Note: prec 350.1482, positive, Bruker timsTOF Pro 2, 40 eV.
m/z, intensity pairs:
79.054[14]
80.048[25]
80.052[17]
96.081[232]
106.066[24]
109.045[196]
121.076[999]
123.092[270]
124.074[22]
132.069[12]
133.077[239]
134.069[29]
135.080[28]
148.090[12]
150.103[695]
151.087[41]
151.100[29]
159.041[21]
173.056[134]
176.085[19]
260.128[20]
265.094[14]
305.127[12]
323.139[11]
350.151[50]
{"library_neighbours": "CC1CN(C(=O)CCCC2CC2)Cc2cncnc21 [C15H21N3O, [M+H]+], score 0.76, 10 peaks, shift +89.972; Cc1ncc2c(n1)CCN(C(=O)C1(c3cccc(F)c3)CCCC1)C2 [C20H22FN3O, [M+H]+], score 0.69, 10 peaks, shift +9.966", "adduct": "[M+H]+", "neutral_mass": "349.1402", "candidate_formulas": "C18H18F3N3O (+2.1 ppm), C12H23N5O5S (-3.1 ppm), C14H27Cl2F2NO2 (+6.4 ppm), C13H25ClN5O2P (-7.2 ppm), C15H22F3N3OS (-7.6 ppm); 61 CHNOPSFCl formulas within 10 ppm", "formula": "C18H18F3N3O", "name": "4,4,4-trifluoro-1-{8-methyl-5H,6H,7H,8H-pyrido[4,3-d]pyrimidin-6-yl}-3-phenylbutan-1-one", "smiles": "CC1CN(C(=O)CC(c2ccccc2)C(F)(F)F)Cc2cncnc21"}
